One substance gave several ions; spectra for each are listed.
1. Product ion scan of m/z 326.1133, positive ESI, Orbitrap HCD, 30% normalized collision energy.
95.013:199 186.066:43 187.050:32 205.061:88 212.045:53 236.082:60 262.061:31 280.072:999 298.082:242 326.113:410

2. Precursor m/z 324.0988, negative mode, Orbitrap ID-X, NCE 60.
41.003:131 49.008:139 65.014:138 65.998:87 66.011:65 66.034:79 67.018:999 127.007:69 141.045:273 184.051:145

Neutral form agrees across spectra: 325.1060 from 326.1133 as [M+H]+; 325.1061 from 324.0988 as [M-H]-.
Question: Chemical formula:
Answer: C17H15N3O4
Question: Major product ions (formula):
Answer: from the [M-H]- precursor, 67.018 C4H3O-; 66.034 C4H4N-; 49.008 C4H-; 41.003 C2HO-
Question: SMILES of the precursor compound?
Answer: CCOC(=O)c1cnn(-c2ccccc2)c1NC(=O)c1ccco1
Question: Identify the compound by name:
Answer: ethyl 5-(2-furoylamino)-1-phenyl-1H-pyrazole-4-carboxylate
